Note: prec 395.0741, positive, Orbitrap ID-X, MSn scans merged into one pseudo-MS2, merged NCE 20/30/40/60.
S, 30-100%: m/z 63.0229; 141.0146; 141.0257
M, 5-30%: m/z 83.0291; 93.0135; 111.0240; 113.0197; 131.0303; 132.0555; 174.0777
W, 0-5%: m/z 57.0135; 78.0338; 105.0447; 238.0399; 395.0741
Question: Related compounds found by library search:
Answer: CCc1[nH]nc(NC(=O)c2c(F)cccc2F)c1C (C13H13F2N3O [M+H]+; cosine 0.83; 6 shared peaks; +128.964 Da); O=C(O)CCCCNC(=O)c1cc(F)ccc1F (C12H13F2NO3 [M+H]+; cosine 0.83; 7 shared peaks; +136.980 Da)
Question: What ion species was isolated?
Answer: [M+H]+
Question: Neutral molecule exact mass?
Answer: 394.0660
Question: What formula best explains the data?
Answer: C15H12F2N6O3S
Question: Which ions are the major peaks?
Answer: 174.0777 C8H8N5+; 141.0146 C7H3F2O+; 113.0197 C6H3F2+; 93.0135 C6H2F+
Question: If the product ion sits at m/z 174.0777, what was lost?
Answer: C7H5F2NO3S
Question: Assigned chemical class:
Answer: Benzenesulfonamides
Question: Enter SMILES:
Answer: Nc1nc(Nc2ccc(S(N)(=O)=O)cc2)nn1C(=O)c1c(F)cccc1F
